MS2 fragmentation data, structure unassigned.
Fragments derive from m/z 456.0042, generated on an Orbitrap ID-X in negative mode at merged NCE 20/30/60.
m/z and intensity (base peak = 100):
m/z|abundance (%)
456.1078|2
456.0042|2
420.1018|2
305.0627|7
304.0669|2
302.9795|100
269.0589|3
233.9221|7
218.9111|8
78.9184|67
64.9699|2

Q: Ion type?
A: [M-H]-
Q: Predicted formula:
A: C17H20BrN3O3S2
Q: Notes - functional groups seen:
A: sulfonamide; urea; benzene ring; piperazine; thiophene; aryl bromide
Q: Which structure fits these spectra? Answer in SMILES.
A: CC(NC(=O)N1CCN(S(=O)(=O)c2cccc(Br)c2)CC1)c1cccs1
